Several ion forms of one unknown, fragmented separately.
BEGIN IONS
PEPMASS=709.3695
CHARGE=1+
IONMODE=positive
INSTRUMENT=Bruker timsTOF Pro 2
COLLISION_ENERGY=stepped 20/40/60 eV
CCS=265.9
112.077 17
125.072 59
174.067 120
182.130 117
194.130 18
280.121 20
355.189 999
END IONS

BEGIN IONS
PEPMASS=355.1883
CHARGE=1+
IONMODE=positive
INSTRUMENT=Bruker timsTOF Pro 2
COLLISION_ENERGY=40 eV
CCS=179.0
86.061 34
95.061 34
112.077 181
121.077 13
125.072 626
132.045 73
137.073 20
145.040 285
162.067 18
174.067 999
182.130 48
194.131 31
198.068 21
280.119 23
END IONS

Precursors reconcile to 354.1811 from 709.3695 as [2M+H]+; 354.1810 from 355.1883 as [M+H]+.
1. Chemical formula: C18H22N6O2
2. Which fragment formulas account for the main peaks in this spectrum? from the [2M+H]+ precursor, 355.189 C18H23N6O2+, 182.130 C9H16N3O+, 174.067 C9H8N3O+, 125.072 C6H9N2O+
3. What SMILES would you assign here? CN1CCOC(CNc2nc3ccccc3c(=O)[nH]2)C1c1ccnn1C
